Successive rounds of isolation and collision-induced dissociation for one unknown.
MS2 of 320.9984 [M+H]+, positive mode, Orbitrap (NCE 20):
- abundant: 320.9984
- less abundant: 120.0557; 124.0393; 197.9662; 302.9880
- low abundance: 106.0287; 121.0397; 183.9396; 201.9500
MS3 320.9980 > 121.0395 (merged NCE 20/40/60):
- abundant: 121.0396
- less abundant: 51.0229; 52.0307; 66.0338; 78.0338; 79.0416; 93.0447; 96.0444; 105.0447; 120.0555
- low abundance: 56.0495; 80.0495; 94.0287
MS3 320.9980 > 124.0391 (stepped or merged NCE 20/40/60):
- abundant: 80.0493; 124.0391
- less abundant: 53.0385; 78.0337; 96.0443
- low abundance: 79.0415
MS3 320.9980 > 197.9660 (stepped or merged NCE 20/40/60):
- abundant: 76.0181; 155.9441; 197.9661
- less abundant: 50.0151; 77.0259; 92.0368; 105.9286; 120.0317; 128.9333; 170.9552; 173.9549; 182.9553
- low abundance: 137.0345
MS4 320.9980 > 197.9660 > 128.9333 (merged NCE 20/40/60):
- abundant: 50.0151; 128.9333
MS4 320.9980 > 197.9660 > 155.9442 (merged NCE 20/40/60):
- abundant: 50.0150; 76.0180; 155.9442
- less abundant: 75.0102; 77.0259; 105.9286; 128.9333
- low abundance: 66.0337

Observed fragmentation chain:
C12H10BrN4O2+ -(C6H5BrN2O)-> C6H5N2O+
C12H10BrN4O2+ -(C6H5NO2)-> C6H5BrN3+ -(CH2N2)-> C5H3BrN+
{"formula": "C12H9BrN4O2", "smiles": "O=C(NNC(=O)c1cncc(Br)c1)c1cccnc1"}
